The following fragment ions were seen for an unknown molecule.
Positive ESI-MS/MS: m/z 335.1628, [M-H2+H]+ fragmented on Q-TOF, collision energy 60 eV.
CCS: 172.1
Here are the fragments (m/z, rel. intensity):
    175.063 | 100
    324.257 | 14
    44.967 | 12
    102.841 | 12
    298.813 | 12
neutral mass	336.1699
precursor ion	C18H19N6O+
fragments	175.063 C8H7N4O+
formula	C18H20N6O
rdbe	12
groups	aniline nitrogen, urea, benzene ring, pyridine, pyrrolidine
smiles	n12ccccc1nnc2CNC(=O)NC1CCN(c2ccccc2)C1
